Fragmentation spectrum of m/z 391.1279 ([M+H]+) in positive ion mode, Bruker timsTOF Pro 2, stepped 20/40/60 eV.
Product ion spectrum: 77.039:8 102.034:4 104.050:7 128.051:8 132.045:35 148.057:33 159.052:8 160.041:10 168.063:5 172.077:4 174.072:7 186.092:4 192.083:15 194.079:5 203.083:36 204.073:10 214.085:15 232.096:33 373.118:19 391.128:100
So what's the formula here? C20H17F3N2O3
Assigned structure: O=C(Cc1noc2ccccc12)N1CCOC(c2ccccc2C(F)(F)F)C1
